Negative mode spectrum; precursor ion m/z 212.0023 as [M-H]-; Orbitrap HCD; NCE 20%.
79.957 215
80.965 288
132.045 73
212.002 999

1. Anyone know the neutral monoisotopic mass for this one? 213.0096
2. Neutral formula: C8H7NO4S
3. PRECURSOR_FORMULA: C8H6NO4S-
4. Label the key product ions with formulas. 132.045 C8H6NO-, 80.965 HO3S-, 79.957 O3S-
5. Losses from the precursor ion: O3S (sulfur trioxide) to 132.045
6. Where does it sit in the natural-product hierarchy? Alkaloids; Tryptophan alkaloids
7. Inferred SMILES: O=S(=O)(O)Oc1c[nH]c2ccccc12
8. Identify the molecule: Indoxyl sulfate
